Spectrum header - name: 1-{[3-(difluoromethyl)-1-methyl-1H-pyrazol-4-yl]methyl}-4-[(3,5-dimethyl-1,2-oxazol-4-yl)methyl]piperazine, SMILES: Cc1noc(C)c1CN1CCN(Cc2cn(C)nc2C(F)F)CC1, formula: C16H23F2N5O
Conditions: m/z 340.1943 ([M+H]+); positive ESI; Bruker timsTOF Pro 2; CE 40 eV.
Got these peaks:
above 30% of base peak: 145.058 | 5-30%: 110.061 68.050 | below 5%: 95.061
